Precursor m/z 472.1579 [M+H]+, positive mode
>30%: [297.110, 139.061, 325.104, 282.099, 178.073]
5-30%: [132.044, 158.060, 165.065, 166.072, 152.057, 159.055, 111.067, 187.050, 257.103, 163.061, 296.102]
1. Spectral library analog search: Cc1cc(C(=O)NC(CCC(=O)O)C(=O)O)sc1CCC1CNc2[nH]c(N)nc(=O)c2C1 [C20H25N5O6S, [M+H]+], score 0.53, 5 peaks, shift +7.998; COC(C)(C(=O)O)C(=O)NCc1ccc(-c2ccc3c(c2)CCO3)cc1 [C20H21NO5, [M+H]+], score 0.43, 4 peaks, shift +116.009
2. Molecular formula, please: C20H21N7O7
3. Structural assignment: Nc1nc(=O)c2c([nH]1)NCC1CN(c3ccc(C(=O)NC(CCC(=O)O)C(=O)O)cc3)C(=O)N21
4. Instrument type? Orbitrap ID-X
5. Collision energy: NCE 60%
